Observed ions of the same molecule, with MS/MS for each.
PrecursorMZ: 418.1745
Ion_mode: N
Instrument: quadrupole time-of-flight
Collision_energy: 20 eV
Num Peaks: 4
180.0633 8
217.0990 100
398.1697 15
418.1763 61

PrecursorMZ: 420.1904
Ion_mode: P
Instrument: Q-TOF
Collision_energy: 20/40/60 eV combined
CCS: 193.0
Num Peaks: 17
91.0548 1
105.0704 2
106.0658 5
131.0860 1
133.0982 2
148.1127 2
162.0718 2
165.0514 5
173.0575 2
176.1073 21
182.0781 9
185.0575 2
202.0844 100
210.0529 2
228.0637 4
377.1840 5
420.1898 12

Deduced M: 419.1818 from 418.1745 as [M-H]-; 419.1831 from 420.1904 as [M+H]+.
formula	C22H24F3N3O2
fragments	from the [M-H]- precursor, 398.1697 C22H22F2N3O2-, 217.0990 C12H13N2O2-, 180.0633 C10H8F2N-
smiles	N(Cc1cccc(NC(=O)C(C)C)c1)C(=O)N1CCc2cccc(C(F)(F)F)c2C1
name	N-{[3-(2-methylpropanamido)phenyl]methyl}-8-(trifluoromethyl)-1,2,3,4-tetrahydroisoquinoline-2-carboxamide
